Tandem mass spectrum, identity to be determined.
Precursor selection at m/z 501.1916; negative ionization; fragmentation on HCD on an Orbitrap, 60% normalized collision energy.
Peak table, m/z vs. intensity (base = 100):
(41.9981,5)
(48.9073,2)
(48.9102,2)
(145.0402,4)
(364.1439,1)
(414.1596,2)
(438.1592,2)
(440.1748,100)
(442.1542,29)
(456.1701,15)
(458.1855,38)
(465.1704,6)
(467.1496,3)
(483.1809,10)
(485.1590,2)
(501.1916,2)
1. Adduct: [M-H]-
2. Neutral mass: 502.2005
3. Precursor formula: C31H25N4O3-
4. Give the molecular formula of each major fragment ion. 483.1809 C31H23N4O2-; 458.1855 C30H24N3O2-; 456.1701 C30H22N3O2-; 442.1542 C29H20N3O2-; 440.1748 C30H22N3O-
5. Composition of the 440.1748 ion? C30H22N3O-
6. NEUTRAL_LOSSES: H2O (water) to 483.1809; CHNO (isocyanic acid) to 458.1855; CH3NO (formamide (or NH3 + CO)) to 456.1701
7. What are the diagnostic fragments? 41.9981 = cyanate
8. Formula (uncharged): C31H26N4O3
9. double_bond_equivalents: 21
10. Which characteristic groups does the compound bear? amide; alcohol; benzene ring; indole; pyrimidine
11. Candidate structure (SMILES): Cc1c(-c2ccc(C(N)=O)c3[nH]c4cc(C(C)(C)O)ccc4c23)cccc1-n1cnc2ccccc2c1=O
